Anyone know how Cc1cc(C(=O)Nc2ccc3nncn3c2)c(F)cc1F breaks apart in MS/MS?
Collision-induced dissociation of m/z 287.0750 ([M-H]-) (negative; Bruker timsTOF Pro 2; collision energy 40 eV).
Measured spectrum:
+++ (over 30%): [107.030 / 159.031 / 127.036]
+ (up to 5%): [116.025 / 87.024 / 108.020 / 91.031 / 131.029 / 267.068 / 224.064]
Ion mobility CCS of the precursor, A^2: 165.0
